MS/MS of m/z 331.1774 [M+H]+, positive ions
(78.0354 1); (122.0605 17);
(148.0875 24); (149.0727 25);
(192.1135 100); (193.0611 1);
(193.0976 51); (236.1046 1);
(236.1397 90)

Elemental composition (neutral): C17H22N4O3. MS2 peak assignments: 236.1397 C12H18N3O2+, 193.0976 C10H13N2O2+, 192.1135 C10H14N3O+. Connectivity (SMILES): C1(C)Cc2c(C(=O)NCCn3ccccc3=O)nn(C)c2C(C)O1. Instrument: Bruker timsTOF Pro 2. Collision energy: 40 eV. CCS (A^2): 182.3.
